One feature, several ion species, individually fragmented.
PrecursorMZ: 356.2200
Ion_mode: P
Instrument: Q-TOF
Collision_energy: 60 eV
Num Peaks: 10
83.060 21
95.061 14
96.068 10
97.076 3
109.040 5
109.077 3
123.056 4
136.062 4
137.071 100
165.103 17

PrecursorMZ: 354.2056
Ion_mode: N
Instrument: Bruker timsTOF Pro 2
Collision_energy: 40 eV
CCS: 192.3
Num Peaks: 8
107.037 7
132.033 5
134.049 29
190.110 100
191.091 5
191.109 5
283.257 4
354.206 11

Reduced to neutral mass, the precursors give 355.2127 from 356.2200 as [M+H]+; 355.2129 from 354.2056 as [M-H]-.
- Molecular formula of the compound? C18H25N7O
- Fragment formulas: from the [M+H]+ precursor, 165.103 C9H13N2O+, 137.071 C7H9N2O+, 96.068 C5H8N2+, 95.061 C5H7N2+, 83.060 C4H7N2+
- Give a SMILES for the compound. Cn1ccnc1C1OCCCC1Nc1ncnc2c1cnn2C(C)(C)C
